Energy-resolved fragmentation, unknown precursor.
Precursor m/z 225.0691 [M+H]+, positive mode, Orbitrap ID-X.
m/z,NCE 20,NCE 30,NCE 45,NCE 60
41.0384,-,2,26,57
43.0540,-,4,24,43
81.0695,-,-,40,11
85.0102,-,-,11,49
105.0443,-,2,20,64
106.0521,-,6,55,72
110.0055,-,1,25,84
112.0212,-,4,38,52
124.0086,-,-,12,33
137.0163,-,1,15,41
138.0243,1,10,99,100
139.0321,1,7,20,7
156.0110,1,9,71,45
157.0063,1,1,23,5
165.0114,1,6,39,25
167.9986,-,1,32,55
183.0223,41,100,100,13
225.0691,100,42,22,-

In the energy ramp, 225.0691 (C10H13N2O2S+) starts as the base peak and 138.0243 (C6H6N2S+) ends as it.
1. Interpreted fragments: 183.0223 C7H7N2O2S+, 167.9986 C6H4N2O2S+, 165.0114 C7H5N2OS+, 139.0321 C6H7N2S+, 138.0243 C6H6N2S+, 137.0163 C6H5N2S+, 124.0086 C5H4N2S+, 43.0540 C3H7+
2. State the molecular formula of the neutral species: C10H12N2O2S
3. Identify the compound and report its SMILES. CC(C)c1nn(C)c2sc(C(=O)O)cc12
